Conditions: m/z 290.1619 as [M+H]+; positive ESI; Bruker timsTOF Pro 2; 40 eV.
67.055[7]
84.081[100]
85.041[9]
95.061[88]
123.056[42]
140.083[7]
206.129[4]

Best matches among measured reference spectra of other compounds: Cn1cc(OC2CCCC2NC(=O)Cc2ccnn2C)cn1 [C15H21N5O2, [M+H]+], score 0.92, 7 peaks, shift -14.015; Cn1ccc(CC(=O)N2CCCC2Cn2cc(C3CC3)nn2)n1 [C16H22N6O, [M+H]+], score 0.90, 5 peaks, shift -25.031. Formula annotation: C14H19N5O2. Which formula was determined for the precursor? C14H20N5O2+. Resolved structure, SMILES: Cn1nccc1CC(=O)NC1CCCC1Oc1cn[nH]c1.
